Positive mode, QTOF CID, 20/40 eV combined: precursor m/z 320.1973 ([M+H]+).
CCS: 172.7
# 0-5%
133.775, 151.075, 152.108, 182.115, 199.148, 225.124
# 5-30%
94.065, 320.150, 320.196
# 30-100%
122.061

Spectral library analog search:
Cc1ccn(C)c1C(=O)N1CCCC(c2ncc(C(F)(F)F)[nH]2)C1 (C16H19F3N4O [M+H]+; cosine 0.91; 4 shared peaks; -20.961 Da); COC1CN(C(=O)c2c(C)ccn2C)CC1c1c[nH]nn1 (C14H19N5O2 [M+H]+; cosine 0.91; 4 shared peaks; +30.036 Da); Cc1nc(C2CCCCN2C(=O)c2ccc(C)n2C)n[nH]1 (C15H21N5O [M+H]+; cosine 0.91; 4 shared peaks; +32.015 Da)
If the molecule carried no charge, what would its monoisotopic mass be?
319.1896
Provide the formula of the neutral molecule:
C17H25N3O3
Main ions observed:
225.124 C11H17N2O3+; 151.075 C9H11O2+; 122.061 C7H8NO+; 94.065 C6H8N+
Which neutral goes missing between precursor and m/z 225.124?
C6H9N
Substructures:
amide; piperidine
What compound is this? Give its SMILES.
Cc1ccc(C(=O)N2CCC(C3OCCC3C(N)=O)CC2)n1C
